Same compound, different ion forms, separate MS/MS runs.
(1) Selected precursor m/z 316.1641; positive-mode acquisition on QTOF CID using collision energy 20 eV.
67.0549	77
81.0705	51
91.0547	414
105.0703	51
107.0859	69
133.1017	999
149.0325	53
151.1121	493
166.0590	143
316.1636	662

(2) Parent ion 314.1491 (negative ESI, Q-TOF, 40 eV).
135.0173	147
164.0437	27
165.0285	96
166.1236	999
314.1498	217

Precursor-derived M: 315.1568 from 316.1641 as [M+H]+; 315.1564 from 314.1491 as [M-H]-.
Molecular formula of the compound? C15H20F3N3O. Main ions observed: from the [M-H]- precursor, 166.1236 C10H16NO-, 135.0173 C4H2F3N2-. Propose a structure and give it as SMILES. O=C(NCc1ncc(C(F)(F)F)[nH]1)C1CC1C1CCCCC1. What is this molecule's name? 2-cyclohexyl-N-{[4-(trifluoromethyl)-1H-imidazol-2-yl]methyl}cyclopropane-1-carboxamide.
